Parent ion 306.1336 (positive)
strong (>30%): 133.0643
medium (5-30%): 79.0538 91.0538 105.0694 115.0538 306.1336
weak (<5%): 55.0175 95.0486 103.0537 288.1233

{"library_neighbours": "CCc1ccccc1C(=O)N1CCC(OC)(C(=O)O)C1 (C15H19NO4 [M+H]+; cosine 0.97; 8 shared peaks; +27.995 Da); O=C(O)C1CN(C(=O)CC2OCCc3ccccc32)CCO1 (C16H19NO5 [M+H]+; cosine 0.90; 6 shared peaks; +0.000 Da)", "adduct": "[M+H]+", "formula": "C16H19NO5", "smiles": "O=C(O)CC1COCCN1C(=O)C1OCCc2ccccc21", "instrument": "Orbitrap ID-X", "collision_energy": "NCE 15/20/60 merged"}
